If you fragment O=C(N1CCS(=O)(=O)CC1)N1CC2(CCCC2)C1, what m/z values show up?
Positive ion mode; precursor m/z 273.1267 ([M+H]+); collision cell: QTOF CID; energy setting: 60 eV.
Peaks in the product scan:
67.0544;21 = C5H7+ / 77.0393;59 = C6H5+ / 79.0545;30 = C6H7+ / 81.0701;30 = C6H9+ / 91.0547;56 = C7H7+ / 93.0705;56 = C7H9+ / 94.0654;13 = C6H8N+ / 95.0854;100 = C7H11+
CCS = 164.0
